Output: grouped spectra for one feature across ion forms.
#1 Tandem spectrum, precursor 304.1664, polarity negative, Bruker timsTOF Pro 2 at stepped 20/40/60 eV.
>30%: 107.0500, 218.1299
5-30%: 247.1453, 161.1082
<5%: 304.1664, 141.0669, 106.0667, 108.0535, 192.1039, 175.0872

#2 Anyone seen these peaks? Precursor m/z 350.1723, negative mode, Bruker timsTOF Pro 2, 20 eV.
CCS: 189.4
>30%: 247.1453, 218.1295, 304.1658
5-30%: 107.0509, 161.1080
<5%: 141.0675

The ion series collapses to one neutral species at 305.1737 from 304.1664 as [M-H]-; 305.1741 from 350.1723 as [M+HCOO]-.
Write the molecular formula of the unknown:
C16H23N3O3
Which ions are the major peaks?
from the [M+HCOO]- precursor, 304.1658 C16H22N3O3-, 247.1453 C14H19N2O2-, 218.1295 C12H16N3O-, 141.0675 C6H9N2O2-, 107.0509 C7H7O-
Any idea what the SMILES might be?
C(=O)(NC)NC1CN(C(=O)C(CC)Oc2ccccc2C)C1
